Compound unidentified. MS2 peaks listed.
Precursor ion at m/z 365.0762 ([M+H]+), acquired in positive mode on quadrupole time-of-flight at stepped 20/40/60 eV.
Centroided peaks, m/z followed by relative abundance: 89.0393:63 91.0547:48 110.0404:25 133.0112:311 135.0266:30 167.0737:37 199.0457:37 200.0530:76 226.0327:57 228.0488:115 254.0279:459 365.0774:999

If [M+H]+ is correct, the neutral compound is 365.0762 - 1.0073 = 364.0689 Da.
Mass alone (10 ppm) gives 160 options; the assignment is C20H13FN2O2S, error +2.1 ppm, RDBE 15.
MS2 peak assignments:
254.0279 C14H8NO2S+, loss of C6H6FN
200.0530 C12H10NS+, loss of C8H4FNO2
Final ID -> O=C(Nc1ccccc1F)c1sc(-c2ccco2)nc1-c1ccccc1 | C20H13FN2O2S
